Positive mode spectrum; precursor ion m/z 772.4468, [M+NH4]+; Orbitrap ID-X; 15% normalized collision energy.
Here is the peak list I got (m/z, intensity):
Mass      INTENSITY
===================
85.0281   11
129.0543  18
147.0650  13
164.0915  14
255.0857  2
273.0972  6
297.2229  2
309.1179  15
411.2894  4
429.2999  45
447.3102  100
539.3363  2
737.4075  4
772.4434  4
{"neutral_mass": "754.4140", "precursor_ion": "C39H66NO14+", "fragments": "447.3102 C27H43O5+; 429.2999 C27H41O4+; 411.2894 C27H39O3+; 309.1179 C12H21O9+; 273.0972 C12H17O7+; 147.0650 C6H11O4+; 129.0543 C6H9O3+; 85.0281 C4H5O2+", "formula": "C39H62O14", "rdbe": "9", "class": "Lipids and lipid-like molecules > Steroids and steroid derivatives", "groups": "ketone; alcohol; glycoside; steroid-type tetracycle", "smiles": "CC1CCC2(OC1)OC1CC3C4CC(=O)C5CC(OC6OC(CO)C(O)C(O)C6OC6OC(C)C(O)C(O)C6O)CCC5(C)C4CCC3(C)C1(O)C2C", "name": "25(R)-3"}
